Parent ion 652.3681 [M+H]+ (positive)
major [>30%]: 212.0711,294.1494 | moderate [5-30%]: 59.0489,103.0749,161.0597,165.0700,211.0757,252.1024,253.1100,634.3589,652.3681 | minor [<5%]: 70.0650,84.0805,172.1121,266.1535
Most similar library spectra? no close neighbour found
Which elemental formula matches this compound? C34H53NO11
Precursor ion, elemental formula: C34H54NO11+
What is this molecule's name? Naloxegol
Annotation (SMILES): C=CCN1CCC23c4c5ccc(O)c4OC2C(OCCOCCOCCOCCOCCOCCOCCOC)CCC3(O)C1C5
MS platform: Orbitrap ID-X
Collision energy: stepped or merged NCE 20/30/60
